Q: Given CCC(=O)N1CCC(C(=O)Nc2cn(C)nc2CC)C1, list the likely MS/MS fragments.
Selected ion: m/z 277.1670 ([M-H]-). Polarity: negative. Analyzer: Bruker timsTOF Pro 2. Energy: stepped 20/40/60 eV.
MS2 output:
strong (>30%): 221.141 [C11H17N4O-] 277.168 [C14H21N4O2-]
medium (5-30%): 136.052 [C6H6N3O-] 178.099 [C9H12N3O-]
weak (<5%): 124.088 [C6H10N3-] 192.114 [C10H14N3O-]
